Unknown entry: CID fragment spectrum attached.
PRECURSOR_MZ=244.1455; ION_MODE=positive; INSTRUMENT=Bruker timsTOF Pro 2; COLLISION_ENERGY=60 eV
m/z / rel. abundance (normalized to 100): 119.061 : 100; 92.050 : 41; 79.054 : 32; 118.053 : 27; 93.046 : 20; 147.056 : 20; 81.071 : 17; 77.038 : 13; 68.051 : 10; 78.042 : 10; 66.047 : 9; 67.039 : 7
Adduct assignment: [M+H-CH3OH]+
Neutral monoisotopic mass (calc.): 275.1634
Annotated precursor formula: C14H18N3O+
Annotate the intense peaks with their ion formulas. 119.061 C7H7N2+; 118.053 C7H6N2+; 93.046 C5H5N2+; 92.050 C6H6N+; 79.054 C6H7+
What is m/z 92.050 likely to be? C6H6N+
Product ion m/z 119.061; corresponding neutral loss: C7H11NO
State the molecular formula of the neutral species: C15H21N3O2
Q: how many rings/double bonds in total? 7
Substructures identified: amide, methoxy, pyrimidine
Give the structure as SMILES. COCC1(CCNC(=O)c2cnc(C3CC3)nc2)CC1
